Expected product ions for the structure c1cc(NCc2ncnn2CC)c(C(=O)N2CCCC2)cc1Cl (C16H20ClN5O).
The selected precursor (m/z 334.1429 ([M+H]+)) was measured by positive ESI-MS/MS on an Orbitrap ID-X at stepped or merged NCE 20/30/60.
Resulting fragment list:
334.1430:14 / 263.0695:100 / 237.0790:14 / 235.0386:4 / 207.0437:6 / 184.0163:9 / 168.0212:22 / 166.0057:47 / 140.0264:3 / 138.0107:4 / 133.0524:3 / 100.0506:4 / 98.0713:10 / 84.0808:16 / 72.0807:8 / 70.0400:37
